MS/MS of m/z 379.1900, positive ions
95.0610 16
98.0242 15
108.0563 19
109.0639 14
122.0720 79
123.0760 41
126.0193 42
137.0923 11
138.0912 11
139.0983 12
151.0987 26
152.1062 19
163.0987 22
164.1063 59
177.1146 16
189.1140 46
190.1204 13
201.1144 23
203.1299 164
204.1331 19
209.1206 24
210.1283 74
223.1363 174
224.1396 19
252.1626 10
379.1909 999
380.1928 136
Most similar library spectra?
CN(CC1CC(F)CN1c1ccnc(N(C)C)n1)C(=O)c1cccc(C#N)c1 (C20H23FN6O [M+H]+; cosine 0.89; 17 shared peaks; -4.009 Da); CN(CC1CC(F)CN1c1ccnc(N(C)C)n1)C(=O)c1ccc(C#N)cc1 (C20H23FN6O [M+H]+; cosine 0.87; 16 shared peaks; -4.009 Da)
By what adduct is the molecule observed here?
[M+H]+
Which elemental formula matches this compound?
C17H23FN6O3
Best-matching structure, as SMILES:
COc1cc(C(=O)N(C)CC2CC(F)CN2c2ccnc(N(C)C)n2)on1
Which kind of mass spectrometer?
Bruker timsTOF Pro 2
Energy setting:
stepped 20/40/60 eV
CCS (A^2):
179.2
